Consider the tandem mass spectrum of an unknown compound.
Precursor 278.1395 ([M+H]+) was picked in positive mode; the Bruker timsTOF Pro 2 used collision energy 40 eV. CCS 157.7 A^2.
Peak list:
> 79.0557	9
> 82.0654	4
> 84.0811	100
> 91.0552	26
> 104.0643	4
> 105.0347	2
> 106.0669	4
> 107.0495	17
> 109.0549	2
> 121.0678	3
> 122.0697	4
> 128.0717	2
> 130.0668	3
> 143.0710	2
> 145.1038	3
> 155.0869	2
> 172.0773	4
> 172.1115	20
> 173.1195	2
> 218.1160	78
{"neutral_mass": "277.1314", "precursor_ion": "C15H20NO4+", "formula": "C15H19NO4", "rdbe": "7", "smiles": "COC(C(=O)N1CCCCC1C(=O)O)c1ccccc1"}
